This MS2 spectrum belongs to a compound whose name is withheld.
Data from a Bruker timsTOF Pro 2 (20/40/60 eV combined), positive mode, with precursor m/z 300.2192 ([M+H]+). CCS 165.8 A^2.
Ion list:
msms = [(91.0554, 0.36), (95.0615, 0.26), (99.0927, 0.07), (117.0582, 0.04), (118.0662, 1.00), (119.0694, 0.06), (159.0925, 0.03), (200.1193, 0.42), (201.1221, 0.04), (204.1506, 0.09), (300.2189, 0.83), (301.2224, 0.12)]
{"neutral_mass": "299.2110", "formula": "C17H25N5", "rdbe": "8", "groups": "tertiary amine; aniline nitrogen; benzene ring; piperazine; pyrazole", "smiles": "C1CN(Cc2cccc(NCc3cnn(C)c3)c2)CCN1C"}
